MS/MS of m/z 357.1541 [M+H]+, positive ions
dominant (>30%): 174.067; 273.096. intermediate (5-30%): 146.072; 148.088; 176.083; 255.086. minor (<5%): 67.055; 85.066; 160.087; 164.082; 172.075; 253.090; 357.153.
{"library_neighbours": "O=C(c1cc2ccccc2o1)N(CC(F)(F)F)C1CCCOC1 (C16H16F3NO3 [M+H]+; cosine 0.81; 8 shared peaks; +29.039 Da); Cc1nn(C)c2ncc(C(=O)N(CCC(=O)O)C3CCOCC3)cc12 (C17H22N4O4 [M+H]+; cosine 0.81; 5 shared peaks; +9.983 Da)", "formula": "C16H19F3N4O2", "smiles": "Cc1nn(C)c2ncc(C(=O)N(CC(F)(F)F)C3CCCOC3)cc12", "instrument": "Bruker timsTOF Pro 2", "collision_energy": "40 eV", "ccs": "182.0"}
